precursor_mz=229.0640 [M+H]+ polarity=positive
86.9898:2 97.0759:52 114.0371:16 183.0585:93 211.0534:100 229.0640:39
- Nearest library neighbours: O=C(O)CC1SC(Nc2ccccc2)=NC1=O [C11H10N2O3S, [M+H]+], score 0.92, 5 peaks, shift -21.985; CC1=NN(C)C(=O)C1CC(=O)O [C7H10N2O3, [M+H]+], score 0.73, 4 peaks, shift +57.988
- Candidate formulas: C9H12N2O3S (-0.6 ppm), C9H9F5O (-2.8 ppm), C9H10ClFN4 (-4.7 ppm); 11 CHNOPSFCl formulas within 5 ppm
- Formula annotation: C9H12N2O3S
- Which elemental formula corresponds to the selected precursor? C9H13N2O3S+
- Neutral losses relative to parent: H2O (water) to 211.0534, CH2O2 (formic acid (or H2O + CO)) to 183.0585
- SMILES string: O=C(O)CC1SC(N2CCCC2)=NC1=O
- Which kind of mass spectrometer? Orbitrap ID-X
- Collision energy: NCE 30%
